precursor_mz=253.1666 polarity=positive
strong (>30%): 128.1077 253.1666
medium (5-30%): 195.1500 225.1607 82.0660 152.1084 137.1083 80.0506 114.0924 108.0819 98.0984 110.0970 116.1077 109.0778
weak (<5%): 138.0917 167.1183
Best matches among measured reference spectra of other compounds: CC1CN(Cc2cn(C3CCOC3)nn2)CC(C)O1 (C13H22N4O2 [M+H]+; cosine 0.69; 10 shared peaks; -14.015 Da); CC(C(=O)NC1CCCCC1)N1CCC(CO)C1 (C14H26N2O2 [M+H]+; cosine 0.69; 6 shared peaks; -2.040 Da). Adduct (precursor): [M+H]+. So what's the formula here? C12H20N4O2. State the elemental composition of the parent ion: C12H21N4O2+. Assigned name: (2R,6S)-2,6-dimethyl-4-{[1-(oxetan-3-yl)-1H-1,2,3-triazol-4-yl]methyl}morpholine. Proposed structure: CC1CN(Cc2cn(C3COC3)nn2)CC(C)O1. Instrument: Bruker timsTOF Pro 2. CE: stepped 20/40/60 eV. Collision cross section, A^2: 162.6.
